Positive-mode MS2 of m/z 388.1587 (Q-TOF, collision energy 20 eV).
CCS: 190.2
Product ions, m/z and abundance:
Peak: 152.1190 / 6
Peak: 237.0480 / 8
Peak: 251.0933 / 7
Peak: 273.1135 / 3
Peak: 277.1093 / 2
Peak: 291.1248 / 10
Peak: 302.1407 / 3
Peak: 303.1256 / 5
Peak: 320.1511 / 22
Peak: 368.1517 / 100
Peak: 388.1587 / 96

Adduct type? [M+H]+. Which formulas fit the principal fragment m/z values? 368.1517 C19H19FN5O2+, 320.1511 C18H18N5O+, 237.0480 C11H7F2N2O2+. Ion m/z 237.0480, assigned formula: C11H7F2N2O2+. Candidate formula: C19H19F2N5O2. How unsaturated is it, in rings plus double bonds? 12. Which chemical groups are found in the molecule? amide, benzene ring, pyrrolidine, pyrazole. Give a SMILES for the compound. Cn1cc(C2CCN(C(=O)c3c[nH]nc3-c3cccc(OC(F)F)c3)C2)cn1.
